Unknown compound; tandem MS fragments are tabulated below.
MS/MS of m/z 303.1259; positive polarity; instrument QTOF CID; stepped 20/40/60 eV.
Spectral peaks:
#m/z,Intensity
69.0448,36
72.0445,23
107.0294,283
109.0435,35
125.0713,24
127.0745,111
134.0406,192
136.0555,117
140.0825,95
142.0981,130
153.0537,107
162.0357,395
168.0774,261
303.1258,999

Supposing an [M+H]+ ion, M works out to 303.1259 - 1.0073 = 302.1186 Da.
A 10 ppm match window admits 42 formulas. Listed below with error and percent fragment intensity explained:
C12H16F2N4O3 -1.4 ppm, 76%
C7H17ClF2N8O +1.4 ppm, 70%
C15H15FN4O2 +2.4 ppm, 92%
C12H19FN4O2S -8.8 ppm, 78%
Final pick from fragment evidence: C15H15FN4O2, at +2.4 ppm, RDBE 10.
Reading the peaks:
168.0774 C7H10N3O2+, loss of C8H6FN
162.0357 C9H5FNO+, loss of C6H11N3O
142.0981 C6H12N3O+, loss of C9H4FNO
136.0555 C8H7FN+, loss of C7H9N3O2
134.0406 C8H5FN+, loss of C7H11N3O2
Which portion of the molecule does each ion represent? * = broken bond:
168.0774 *C(=O)Nc1c(C)nn(C)c1OC
162.0357 *C(=O)c1cc2c(F)cccc2[nH]1
142.0981 *Nc1c(C)nn(C)c1OC
136.0555 *c1cc2c(F)cccc2[nH]1
Identified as 4-fluoro-N-(5-methoxy-1,3-dimethyl-1H-pyrazol-4-yl)-1H-indole-2-carboxamide (C15H15FN4O2); SMILES: COc1c(NC(=O)c2cc3c(F)cccc3[nH]2)c(C)nn1C
